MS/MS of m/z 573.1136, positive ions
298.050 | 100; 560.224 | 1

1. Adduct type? [2M+Na]+
2. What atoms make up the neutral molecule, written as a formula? C14H13NO3S
3. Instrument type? Bruker timsTOF Pro 2
4. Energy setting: 20/40/60 eV combined
5. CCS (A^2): 215.6
